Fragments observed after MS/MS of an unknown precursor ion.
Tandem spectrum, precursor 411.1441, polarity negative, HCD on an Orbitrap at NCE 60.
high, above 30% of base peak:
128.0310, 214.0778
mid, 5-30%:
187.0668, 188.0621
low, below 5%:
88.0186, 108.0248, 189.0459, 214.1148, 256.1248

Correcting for [M-H]-, the parent compound comes out at 411.1441 + 1.0073 = 412.1514 Da.
89 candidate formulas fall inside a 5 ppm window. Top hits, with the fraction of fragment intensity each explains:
C22H19F3N4O +0.7 ppm, 99%
C11H25ClN10O3S -1.6 ppm, 100%
C12H17F5N10O +1.7 ppm, 99%
C16H21FN6O6 +1.7 ppm, 99%
Equal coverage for C22H19F3N4O and C11H25ClN10O3S in the MS/MS; the formula we report is C22H19F3N4O (+0.7 ppm, RDBE 14).
Observed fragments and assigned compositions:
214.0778 C12H9FN3-, loss of C10H9F2NO
188.0621 C10H7FN3-, loss of C12H11F2NO
187.0668 C11H8FN2-, loss of C11H10F2N2O
What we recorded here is N-(3,5-difluorophenyl)-1-[2-(4-fluorophenyl)pyrimidin-4-yl]piperidine-3-carboxamide, with formula C22H19F3N4O and SMILES O=C(Nc1cc(F)cc(F)c1)C1CCCN(c2ccnc(-c3ccc(F)cc3)n2)C1.
